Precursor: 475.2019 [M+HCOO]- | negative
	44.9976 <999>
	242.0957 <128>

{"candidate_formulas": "C22H30N4O3S (-0.4 ppm), C20H32FN2O5P (+1.0 ppm), C14H29ClF6N6 (-2.2 ppm), C15H27FN10O2S (+3.2 ppm), C19H37ClFO5P (-3.3 ppm); 64 CHNOPSFCl formulas within 5 ppm", "formula": "C22H30N4O3S", "smiles": "Cc1nn(Cc2ccc(C(=O)NCC3CC3)cc2)c(C)c1S(=O)(=O)N1CCCCC1", "name": "N-(CYCLOPROPYLMETHYL)-4-{[3,5-DIMETHYL-4-(PIPERIDINE-1-SULFONYL)-1H-PYRAZOL-1-YL]METHYL}BENZAMIDE", "instrument": "Orbitrap ID-X", "collision_energy": "NCE 60"}
